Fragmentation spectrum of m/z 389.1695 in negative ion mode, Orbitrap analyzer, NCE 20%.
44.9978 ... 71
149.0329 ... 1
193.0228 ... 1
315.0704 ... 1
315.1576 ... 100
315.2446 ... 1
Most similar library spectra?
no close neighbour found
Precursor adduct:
[M+HCOO]-
Possible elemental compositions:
C15H20N8O2 (+1.1 ppm), C18H27F2O2P (-1.1 ppm), C14H24F4N2O3 (-2.9 ppm), C11H28N4O6S (-4.8 ppm); 26 CHNOPSFCl formulas within 5 ppm
Which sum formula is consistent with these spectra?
C15H20N8O2
Deduced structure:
CN(C)CC(=O)N1CCN(C(=O)c2ccc(-n3cnnn3)cn2)CC1
